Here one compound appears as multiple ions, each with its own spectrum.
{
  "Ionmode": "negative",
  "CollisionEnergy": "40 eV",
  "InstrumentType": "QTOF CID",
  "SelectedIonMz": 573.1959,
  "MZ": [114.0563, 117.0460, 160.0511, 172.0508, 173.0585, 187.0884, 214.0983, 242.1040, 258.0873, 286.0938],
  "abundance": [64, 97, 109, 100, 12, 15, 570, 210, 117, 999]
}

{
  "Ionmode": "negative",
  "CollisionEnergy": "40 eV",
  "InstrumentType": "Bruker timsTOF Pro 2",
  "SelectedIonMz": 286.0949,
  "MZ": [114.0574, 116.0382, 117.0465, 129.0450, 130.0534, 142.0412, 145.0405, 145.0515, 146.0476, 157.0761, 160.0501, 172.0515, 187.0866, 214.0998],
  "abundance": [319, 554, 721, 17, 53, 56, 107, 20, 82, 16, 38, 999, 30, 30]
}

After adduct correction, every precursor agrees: 287.1016 from 573.1959 as [2M-H]-, 287.1022 from 286.0949 as [M-H]-.
Question: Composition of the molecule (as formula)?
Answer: C13H13N5O3
Question: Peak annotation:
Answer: from the [2M-H]- precursor, 286.0938 C13H12N5O3-, 114.0563 C5H8NO2-
Question: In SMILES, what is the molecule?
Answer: O=C(O)C1CCN(C(=O)c2ccc(-n3cnnn3)cc2)C1
Question: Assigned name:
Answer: 1-[4-(1H-1,2,3,4-tetrazol-1-yl)benzoyl]pyrrolidine-3-carboxylic acid
